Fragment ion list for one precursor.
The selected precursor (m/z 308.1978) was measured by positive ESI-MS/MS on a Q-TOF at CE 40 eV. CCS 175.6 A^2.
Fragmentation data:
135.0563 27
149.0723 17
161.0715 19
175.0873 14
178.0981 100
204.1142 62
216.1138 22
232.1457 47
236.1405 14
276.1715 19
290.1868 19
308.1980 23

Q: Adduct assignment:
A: [M+H]+
Q: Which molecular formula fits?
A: C16H25N3O3
Q: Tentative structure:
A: COCC1CN(c2ccc(C(=O)N(C)C)cn2)CC(C)(C)O1
